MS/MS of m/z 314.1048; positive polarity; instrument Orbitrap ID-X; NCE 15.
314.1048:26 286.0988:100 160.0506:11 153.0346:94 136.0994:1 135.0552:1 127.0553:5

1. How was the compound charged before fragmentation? [M+H]+
2. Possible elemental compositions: C9H20ClN5O3S (0.0 ppm), C15H12FN5O2 (+0.1 ppm), C12H21F2NO2S2 (-2.1 ppm), C14H19NO5S (-2.8 ppm), C14H16FNO6 (+4.3 ppm); 21 CHNOPSFCl formulas within 5 ppm
3. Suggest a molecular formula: C15H12FN5O2
4. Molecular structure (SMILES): COc1ccc(C(=O)Nc2cccc(-c3nn[nH]n3)c2)c(F)c1
